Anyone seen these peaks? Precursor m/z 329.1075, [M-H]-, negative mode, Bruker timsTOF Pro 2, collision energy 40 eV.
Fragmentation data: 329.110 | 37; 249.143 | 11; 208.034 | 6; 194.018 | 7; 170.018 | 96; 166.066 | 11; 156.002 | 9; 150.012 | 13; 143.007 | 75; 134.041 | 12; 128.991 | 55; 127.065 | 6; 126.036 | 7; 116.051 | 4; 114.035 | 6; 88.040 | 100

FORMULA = C15H20ClFN2O3
SMILES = CN(CC(=O)O)CC1CN(Cc2ccc(Cl)c(F)c2)CCO1
